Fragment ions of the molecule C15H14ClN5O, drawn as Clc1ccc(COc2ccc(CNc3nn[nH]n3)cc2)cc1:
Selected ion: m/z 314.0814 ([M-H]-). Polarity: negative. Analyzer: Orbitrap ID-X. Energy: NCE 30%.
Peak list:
strong (>30%): 83.023 [CHN5-]
medium (5-30%): 314.080 [C15H13ClN5O-] 42.009 145.040 271.063
weak (<5%): 84.031 [CH2N5-] 146.048
